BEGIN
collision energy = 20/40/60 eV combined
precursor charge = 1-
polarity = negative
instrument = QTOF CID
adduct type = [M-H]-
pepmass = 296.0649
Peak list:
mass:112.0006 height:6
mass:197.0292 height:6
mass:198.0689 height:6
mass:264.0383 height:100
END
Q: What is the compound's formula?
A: C13H10F3N3O2
Q: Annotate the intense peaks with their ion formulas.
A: 264.0383 C12H5F3N3O-
Q: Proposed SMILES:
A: COc1ncccc1C(=O)Nc1cc(C(F)(F)F)ccn1
